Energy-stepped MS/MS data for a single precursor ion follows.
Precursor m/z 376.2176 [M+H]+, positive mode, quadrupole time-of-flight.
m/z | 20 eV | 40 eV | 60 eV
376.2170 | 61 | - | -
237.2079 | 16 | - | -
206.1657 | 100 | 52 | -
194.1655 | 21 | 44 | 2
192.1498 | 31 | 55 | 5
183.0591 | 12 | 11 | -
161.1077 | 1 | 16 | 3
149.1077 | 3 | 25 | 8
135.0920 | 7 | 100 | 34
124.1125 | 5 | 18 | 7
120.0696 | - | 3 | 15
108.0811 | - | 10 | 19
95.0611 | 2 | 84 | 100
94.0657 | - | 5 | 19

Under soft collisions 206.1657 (C12H20N3+) leads; under hard collisions 95.0611 (C5H7N2+) leads.
Major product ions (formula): 237.2079 C13H25N4+; 206.1657 C12H20N3+; 194.1655 C11H20N3+; 192.1498 C11H18N3+; 183.0591 C8H11N2OS+; 161.1077 C10H13N2+; 149.1077 C9H13N2+; 135.0920 C8H11N2+. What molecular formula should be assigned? C19H29N5OS. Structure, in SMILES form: CCN1CCCC(CN(C)C(=O)Nc2cscc2C)C1c1cnn(C)c1. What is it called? 1-{[(2R,3S)-1-ethyl-2-(1-methyl-1H-pyrazol-4-yl)piperidin-3-yl]methyl}-1-methyl-3-(4-methylthiophen-3-yl)urea.
